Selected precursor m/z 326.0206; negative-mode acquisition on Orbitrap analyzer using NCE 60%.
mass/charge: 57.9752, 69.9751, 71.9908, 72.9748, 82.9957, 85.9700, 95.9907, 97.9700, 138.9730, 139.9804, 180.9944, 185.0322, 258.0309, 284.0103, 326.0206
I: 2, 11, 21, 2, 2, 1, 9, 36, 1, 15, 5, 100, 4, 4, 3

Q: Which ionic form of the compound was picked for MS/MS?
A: [M-H]-
Q: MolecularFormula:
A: C13H8F3N3O2S
Q: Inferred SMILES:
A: c1cc(Nc2nc3[nH]c(O)cc(=O)c3s2)cc(C(F)(F)F)c1
